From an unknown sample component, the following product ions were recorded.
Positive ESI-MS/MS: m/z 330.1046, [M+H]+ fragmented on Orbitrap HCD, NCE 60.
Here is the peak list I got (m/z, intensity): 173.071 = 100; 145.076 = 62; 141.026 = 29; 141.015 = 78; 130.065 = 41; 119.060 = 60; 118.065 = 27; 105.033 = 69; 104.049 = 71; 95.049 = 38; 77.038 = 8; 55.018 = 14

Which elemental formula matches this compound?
C17H13F2N3O2
Predicted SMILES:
O=C(NCCc1nnc(-c2ccccc2)o1)c1ccc(F)c(F)c1
